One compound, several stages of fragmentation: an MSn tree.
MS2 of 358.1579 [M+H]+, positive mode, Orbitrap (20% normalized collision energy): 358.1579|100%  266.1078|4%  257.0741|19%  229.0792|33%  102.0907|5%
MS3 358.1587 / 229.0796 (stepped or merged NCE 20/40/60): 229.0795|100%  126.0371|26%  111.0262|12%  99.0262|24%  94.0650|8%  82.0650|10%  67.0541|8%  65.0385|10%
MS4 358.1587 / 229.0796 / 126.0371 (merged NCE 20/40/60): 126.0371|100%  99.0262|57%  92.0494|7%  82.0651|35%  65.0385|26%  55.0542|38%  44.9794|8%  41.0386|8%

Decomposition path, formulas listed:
C19H24N3O2S+, minus C6H11NO2 gives C13H13N2S+, minus C7H5N gives C6H8NS+
Q: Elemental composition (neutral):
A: C19H23N3O2S
Q: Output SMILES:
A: CC1CN(C(=O)C2CCCc3sc(Nc4ccccc4)nc32)CCO1
